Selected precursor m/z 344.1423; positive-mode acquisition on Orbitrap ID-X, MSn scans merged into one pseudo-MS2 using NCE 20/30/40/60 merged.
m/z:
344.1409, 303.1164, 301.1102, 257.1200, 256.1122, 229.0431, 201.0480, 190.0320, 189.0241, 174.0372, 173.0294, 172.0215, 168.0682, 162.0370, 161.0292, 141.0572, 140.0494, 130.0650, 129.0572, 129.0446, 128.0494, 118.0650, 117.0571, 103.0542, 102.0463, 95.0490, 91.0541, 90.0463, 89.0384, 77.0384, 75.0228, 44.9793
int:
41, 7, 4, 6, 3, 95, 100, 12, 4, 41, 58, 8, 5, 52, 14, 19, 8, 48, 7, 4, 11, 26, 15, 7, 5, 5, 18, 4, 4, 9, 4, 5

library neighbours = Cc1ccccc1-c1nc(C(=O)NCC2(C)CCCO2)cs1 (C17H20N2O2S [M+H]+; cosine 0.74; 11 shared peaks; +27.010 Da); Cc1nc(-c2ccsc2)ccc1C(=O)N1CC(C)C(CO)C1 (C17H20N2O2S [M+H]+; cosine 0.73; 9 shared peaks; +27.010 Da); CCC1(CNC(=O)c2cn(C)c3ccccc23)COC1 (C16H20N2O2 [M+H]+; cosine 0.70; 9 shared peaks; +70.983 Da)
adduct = [M+H]+
candidate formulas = C10H25N5O4S2 (+0.7 ppm), C10H17N9O5 (-0.7 ppm), C18H21N3O2S (-1.2 ppm), C15H19F2N3O4 (+1.9 ppm); 28 CHNOPSFCl formulas within 5 ppm
formula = C18H21N3O2S
smiles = CC1CN(C(=O)Cn2cc(SCC#N)c3ccccc32)CC(C)O1
